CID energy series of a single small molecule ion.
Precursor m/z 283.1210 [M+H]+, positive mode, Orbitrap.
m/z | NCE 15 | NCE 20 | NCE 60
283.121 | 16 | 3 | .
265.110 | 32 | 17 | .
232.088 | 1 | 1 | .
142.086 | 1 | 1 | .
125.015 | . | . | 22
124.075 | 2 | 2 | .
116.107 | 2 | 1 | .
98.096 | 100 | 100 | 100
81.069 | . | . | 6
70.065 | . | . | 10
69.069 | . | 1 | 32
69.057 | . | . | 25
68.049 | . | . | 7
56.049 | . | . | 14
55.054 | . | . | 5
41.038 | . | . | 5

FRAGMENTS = 265.110 C14H18ClN2O+; 125.015 C7H6Cl+; 98.096 C6H12N+; 69.069 C5H9+; 69.057 C4H7N+; 56.049 C3H6N+
FORMULA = C14H19ClN2O2
SMILES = CCC1(O)CCN(C(=O)NCc2cccc(Cl)c2)C1
